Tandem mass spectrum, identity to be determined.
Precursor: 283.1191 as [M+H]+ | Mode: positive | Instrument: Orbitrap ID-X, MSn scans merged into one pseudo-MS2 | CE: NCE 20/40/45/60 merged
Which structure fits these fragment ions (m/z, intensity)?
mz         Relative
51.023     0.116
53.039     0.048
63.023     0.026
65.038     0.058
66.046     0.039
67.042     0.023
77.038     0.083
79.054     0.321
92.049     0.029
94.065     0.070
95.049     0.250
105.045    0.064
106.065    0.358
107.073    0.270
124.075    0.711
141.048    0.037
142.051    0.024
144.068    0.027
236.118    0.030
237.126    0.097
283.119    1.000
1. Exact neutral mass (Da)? 282.1117
2. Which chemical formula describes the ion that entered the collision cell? C15H15N4O2+
3. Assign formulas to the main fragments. 237.126 C15H15N3+, 107.073 C7H9N+, 106.065 C7H8N+, 94.065 C6H8N+, 77.038 C6H5+
4. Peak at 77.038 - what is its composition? C6H5+
5. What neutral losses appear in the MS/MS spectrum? NO2 (a nitro radical) to 237.126
6. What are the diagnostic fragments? 77.038 = phenyl
7. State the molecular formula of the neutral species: C15H14N4O2
8. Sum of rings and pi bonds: 11
9. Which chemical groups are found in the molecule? nitro; benzene ring; pyridine; pyrazole
10. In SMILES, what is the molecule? C(c1cccc(C)n1)n1nc(C)c2c([N+](=O)[O-])cccc21
